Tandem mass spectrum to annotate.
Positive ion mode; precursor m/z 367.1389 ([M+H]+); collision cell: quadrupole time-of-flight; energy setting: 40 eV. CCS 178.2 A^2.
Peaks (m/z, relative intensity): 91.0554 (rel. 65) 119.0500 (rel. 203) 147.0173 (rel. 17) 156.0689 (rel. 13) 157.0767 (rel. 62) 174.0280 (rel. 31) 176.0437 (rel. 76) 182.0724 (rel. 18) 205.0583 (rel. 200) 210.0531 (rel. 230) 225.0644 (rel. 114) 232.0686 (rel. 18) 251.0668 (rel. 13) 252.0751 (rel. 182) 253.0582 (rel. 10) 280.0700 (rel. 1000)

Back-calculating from [M+H]+, 367.1389 - 1.0073 yields a neutral mass of 366.1316 Da.
Within 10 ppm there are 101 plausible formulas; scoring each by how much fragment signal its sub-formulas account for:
C13H19N8O3P -0.4 ppm, 99%
C19H18N4O4 -3.2 ppm, 99%
C17H17F3N4O2 +3.4 ppm, 99%
Both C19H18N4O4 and C17H17F3N4O2 rationalize the MS/MS pattern to the same extent, and the correct formula is C17H17F3N4O2 (+3.4 ppm, RDBE 10).
What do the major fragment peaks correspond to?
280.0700 C13H9F3N3O+, loss of morpholine (C4H9NO)
252.0751 C12H9F3N3+, loss of C5H9NO2
176.0437 C6H5F3N3+, loss of C11H13NO2
174.0280 C6H3F3N3+, loss of C11H15NO2
Name: N-{[3-(morpholine-4-carbonyl)phenyl]methyl}-4-(trifluoromethyl)pyrimidin-2-amine; Formula: C17H17F3N4O2; SMILES: O=C(c1cccc(CNc2nccc(C(F)(F)F)n2)c1)N1CCOCC1
